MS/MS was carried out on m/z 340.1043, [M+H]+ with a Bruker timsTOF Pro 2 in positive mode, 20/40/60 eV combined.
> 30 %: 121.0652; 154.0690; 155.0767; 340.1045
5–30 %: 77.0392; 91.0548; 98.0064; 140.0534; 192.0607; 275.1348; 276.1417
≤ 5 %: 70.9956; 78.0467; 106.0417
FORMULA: C16H21NO3S2
SMILES: COc1cccc(CS(=O)(=O)Cc2csc(C(C)(C)C)n2)c1
